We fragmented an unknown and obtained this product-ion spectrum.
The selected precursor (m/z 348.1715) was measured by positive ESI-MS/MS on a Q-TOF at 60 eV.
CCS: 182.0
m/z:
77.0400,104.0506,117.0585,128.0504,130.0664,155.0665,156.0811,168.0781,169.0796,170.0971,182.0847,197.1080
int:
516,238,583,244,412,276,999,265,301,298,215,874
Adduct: [M+H]+
Formula: C21H21N3O2
Groups: amide, benzene ring, pyrazole
Smiles: NC(=O)Cc1ccccc1OCc1nn(-c2ccccc2)c2c1CCC2
